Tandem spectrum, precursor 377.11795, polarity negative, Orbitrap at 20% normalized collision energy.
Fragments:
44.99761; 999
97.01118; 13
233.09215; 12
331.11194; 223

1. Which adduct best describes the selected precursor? [M+HCOO]-
2. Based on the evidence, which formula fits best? C17H20N2O3S
3. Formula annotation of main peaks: 331.11194 C17H19N2O3S-
4. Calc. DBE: 9
5. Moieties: amide; piperidine; furan; thiophene
6. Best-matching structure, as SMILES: Cc1csc(C(=O)NCC2CCN(C(=O)c3ccoc3)CC2)c1
